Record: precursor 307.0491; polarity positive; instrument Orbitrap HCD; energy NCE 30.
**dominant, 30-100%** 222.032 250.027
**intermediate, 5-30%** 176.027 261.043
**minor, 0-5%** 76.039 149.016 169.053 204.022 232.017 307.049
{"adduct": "[M+H]+", "formula": "C14H11ClN2O4", "class": "Amino acids, peptides, and analogues", "groups": "carboxylic acid; amide; phenol; benzene ring; pyridine; aryl chloride", "smiles": "O=C(O)CNC(=O)c1ncc(-c2cccc(Cl)c2)cc1O", "name": "Vadadustat"}
